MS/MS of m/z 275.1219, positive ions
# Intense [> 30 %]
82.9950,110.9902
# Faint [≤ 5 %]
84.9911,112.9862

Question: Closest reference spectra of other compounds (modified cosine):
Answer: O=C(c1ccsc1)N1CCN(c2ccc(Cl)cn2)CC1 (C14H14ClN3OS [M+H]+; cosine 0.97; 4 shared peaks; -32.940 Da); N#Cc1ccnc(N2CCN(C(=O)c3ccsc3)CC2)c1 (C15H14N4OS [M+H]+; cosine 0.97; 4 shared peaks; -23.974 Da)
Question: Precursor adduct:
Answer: [M+H]+
Question: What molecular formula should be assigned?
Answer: C15H18N2OS
Question: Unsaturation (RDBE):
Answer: 8
Question: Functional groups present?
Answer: amide, tertiary amine, benzene ring, thiophene
Question: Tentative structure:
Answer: CN(C)C(CNC(=O)c1ccsc1)c1ccccc1
Question: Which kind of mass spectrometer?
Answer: Bruker timsTOF Pro 2
Question: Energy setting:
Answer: 60 eV
Question: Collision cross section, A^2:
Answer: 163.7
